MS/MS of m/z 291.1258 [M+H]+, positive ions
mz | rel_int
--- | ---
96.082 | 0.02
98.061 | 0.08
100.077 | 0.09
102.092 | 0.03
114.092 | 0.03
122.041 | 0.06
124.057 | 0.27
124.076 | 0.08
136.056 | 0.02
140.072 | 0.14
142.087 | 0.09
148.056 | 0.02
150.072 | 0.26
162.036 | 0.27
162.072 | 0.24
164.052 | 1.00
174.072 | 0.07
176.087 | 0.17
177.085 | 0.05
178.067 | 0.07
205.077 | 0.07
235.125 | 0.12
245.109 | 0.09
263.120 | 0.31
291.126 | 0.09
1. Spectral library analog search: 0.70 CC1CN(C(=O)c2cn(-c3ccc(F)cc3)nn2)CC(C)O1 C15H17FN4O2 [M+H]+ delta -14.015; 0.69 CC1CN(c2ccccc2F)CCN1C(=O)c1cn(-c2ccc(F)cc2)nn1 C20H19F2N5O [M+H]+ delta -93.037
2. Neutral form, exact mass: 290.1179
3. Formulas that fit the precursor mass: C14H15FN4O2 (+2.1 ppm), C9H21F2N2O4P (-7.5 ppm), C11H19FN4O2S (-9.5 ppm); 30 CHNOPSFCl formulas within 10 ppm
4. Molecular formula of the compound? C14H15FN4O2
5. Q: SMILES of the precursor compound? O=C(c1cn(-c2ccc(F)cc2)nn1)N1CCOCC1C
6. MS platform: Bruker timsTOF Pro 2
7. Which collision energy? 20 eV
8. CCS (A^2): 167.3
